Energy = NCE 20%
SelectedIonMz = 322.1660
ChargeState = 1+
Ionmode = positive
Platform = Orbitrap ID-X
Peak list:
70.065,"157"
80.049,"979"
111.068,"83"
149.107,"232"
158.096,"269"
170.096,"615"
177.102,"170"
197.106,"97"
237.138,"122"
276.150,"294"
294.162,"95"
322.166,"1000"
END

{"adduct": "[M+H]+", "neutral_mass": "321.1590", "precursor_ion": "C18H20N5O+", "fragments": "177.102 C10H13N2O+, 149.107 C9H13N2+, 80.049 C5H6N+", "diagnostic_ions": "70.065 = pyrrolinium (proline/pyrrolidine immonium)", "formula": "C18H19N5O", "rdbe": "12", "groups": "amide; benzene ring; pyrrolidine", "smiles": "O=C(Cn1cccc1)N1CCC(n2cc(-c3ccccc3)nn2)C1"}
